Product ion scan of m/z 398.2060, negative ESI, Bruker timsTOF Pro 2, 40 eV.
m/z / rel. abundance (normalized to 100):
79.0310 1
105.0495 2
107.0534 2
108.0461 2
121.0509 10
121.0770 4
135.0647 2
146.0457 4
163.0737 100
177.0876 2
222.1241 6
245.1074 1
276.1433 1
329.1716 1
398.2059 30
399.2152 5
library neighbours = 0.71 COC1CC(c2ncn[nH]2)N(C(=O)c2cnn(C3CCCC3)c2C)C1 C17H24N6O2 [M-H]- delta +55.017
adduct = [M-H]-
formula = C18H25N9O2
fragments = 222.1241 C11H16N3O2-; 163.0737 C6H7N6-; 146.0457 C6H4N5-; 121.0770 C7H9N2-
smiles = COCCN1C(=O)CC(CNc2nc(N)nc3c2cnn3C)C1c1cnn(C)c1
